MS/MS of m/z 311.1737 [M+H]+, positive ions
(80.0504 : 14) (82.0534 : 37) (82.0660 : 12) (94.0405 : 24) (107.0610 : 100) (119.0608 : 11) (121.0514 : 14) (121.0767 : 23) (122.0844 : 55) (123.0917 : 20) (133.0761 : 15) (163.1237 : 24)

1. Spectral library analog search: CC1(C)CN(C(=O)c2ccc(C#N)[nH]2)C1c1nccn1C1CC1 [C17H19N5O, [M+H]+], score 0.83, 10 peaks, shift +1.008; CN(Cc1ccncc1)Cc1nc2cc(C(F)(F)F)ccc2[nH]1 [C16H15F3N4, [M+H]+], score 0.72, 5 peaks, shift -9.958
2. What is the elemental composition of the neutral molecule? C15H18N8
3. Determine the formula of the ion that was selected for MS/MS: C15H19N8+
4. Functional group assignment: imidazole
5. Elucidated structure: CC1(C)CN(c2nccn3nnnc23)C1c1nccn1C1CC1
6. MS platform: Bruker timsTOF Pro 2
7. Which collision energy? 60 eV
8. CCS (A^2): 169.1
